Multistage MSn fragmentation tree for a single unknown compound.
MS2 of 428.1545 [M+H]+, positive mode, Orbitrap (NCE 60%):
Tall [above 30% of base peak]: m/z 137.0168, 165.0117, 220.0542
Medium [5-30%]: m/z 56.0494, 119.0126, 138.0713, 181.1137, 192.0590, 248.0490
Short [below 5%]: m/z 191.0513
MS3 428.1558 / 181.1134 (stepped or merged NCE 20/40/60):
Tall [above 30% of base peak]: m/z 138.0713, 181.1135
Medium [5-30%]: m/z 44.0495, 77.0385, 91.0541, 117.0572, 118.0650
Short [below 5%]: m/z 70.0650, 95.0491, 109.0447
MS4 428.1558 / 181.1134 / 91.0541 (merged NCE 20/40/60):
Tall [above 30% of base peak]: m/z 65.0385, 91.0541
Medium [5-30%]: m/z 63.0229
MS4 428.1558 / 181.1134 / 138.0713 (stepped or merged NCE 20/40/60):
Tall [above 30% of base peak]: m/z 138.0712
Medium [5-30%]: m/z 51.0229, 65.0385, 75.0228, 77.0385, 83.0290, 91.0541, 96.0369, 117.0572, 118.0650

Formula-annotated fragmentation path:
C21H23FN5O2S+, minus C11H9N3O2S gives C10H14FN2+, minus C2H5N gives C8H9FN+
Composition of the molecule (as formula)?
C21H22FN5O2S
What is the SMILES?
CCc1nc2sc(C(c3ccco3)N3CCN(c4ccccc4F)CC3)c(O)n2n1
